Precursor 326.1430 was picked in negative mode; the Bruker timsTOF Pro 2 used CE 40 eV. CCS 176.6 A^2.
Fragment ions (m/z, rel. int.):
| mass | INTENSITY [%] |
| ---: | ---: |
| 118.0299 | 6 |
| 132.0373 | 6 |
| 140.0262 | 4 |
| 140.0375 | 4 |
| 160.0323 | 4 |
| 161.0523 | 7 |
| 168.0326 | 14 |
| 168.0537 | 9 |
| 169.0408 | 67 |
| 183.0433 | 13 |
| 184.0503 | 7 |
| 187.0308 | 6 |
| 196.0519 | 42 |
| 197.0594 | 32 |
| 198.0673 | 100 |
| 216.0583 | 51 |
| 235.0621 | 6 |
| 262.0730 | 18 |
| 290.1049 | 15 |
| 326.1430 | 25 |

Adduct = [M-H]-
Neutral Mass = 327.1495
Precursor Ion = C17H17FN5O-
Fragments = 216.0583 C11H7FN3O-, 198.0673 C11H8N3O-, 169.0408 C10H5N2O-
Formula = C17H18FN5O
Rdbe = 11
Groups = amide, benzene ring, pyrazole, aryl fluoride
Name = N-[(1-ethyl-1H-pyrazol-4-yl)methyl]-3-(2-fluorophenyl)-N-methyl-1H-pyrazole-4-carboxamide
Smiles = CCn1cc(CN(C)C(=O)c2c[nH]nc2-c2ccccc2F)cn1
